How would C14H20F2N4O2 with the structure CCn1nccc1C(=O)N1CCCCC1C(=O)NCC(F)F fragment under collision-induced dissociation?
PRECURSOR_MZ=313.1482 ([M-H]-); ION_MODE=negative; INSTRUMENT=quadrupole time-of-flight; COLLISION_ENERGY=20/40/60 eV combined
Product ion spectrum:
+++ (over 30%) | 197.073 [C9H10FN2O2-], 217.080 [C9H11F2N2O2-]
++ (5 to 30%) | 67.030 [C3H3N2-], 95.061 [C5H7N2-], 177.068 [C9H9N2O2-], 273.136 [C14H17N4O2-], 313.149 [C14H19F2N4O2-]
CCS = 168.9
